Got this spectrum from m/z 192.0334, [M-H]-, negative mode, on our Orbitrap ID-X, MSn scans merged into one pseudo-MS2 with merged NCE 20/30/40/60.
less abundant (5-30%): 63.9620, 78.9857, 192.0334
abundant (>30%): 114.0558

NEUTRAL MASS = 193.0409
FORMULA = C6H11NO4S
SMILES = OC(=O)C1CCCN1S(C)(=O)=O
